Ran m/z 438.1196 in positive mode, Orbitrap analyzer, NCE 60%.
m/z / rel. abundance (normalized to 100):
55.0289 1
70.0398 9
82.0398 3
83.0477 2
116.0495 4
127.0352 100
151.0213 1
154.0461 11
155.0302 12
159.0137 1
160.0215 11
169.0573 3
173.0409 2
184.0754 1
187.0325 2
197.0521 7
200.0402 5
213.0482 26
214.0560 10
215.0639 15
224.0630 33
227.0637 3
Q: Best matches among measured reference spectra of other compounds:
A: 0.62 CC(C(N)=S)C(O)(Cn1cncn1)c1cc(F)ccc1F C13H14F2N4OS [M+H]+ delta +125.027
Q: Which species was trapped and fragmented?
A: [M+H]+
Q: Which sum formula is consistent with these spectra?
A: C22H17F2N5OS
Q: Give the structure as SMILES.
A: CC(c1nc(-c2ccc(C#N)cc2)cs1)C(O)(Cn1cncn1)c1cc(F)ccc1F
Q: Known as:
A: Isavuconazole
